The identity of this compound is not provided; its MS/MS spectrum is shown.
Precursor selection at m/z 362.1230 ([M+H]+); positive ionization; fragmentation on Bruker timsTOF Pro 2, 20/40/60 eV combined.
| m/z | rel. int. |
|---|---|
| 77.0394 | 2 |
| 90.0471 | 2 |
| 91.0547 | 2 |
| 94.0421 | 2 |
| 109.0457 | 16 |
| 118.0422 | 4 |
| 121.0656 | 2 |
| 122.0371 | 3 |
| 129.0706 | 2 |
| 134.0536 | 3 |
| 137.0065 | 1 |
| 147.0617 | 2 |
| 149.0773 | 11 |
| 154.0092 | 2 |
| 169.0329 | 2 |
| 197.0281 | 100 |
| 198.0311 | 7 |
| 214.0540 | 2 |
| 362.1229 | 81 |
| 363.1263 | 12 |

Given [M+H]+, one obtains M = 362.1230 - 1.0073 = 361.1157 Da.
Formula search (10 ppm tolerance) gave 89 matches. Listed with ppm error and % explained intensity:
C12H20FN7OS2 +0.7 ppm, 92%
C19H20FNO3S +2.6 ppm, 93%
C11H16FN7O6 +3.1 ppm, 93%
While C19H20FNO3S and C11H16FN7O6 explain an equal share of the peaks, the assignment goes to C19H20FNO3S (+2.6 ppm, RDBE 10).
Peak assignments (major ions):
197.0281 C9H9O3S+, loss of C10H12FN
149.0773 C10H10F+, loss of C9H11NO3S
109.0457 C7H6F+, loss of C12H15NO3S; fluorobenzyl
Cleavage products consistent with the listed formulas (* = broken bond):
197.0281 *C(=O)c1ccc(C)c(S(C)(=O)=O)c1
149.0773 *CCCC(*)c1cccc(F)c1
109.0457 *C(*)c1cccc(F)c1
Note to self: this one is Cc1ccc(C(=O)N2CCCC2c2cccc(F)c2)cc1S(C)(=O)=O, C19H20FNO3S.
